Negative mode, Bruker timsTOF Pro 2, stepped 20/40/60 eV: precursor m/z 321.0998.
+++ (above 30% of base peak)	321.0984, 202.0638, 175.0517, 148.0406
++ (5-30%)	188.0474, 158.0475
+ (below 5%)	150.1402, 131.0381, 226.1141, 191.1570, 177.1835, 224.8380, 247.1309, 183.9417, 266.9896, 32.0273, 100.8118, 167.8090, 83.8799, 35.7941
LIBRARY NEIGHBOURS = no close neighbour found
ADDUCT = [M-H]-
NEUTRAL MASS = 322.1066
CANDIDATE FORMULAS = C17H14N4O3 (+1.5 ppm), C8H20ClFN4O6 (+4.8 ppm), C13H20ClFN2O4 (-7.7 ppm); 64 CHNOPSFCl formulas within 10 ppm
FORMULA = C17H14N4O3
FRAGMENTS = 202.0638 C10H8N3O2-; 188.0474 C9H6N3O2-; 158.0475 C9H6N2O-
SMILES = O=C(Cn1cc(-c2ccc([N+](=O)[O-])cc2)cn1)Nc1ccccc1
